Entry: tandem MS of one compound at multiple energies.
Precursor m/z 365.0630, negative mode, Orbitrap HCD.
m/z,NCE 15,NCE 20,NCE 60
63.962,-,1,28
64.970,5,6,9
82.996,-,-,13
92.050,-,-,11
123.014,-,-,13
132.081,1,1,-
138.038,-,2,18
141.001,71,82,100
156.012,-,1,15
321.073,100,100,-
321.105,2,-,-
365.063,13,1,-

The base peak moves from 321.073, C15H17N2O2S2-, at the lowest energy to 141.001, C6H5O2S-, at the highest.
- Which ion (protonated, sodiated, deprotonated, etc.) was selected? [M-H]-
- Assigned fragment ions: 321.073 C15H17N2O2S2-; 156.012 C6H6NO2S-; 141.001 C6H5O2S-; 138.038 C7H8NS-; 123.014 C6H5NS-; 82.996 C4H3S-; 63.962 O2S-
- Formula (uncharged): C16H18N2O4S2
- Identify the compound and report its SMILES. O=C(O)c1sccc1CN1CCN(S(=O)(=O)c2ccccc2)CC1
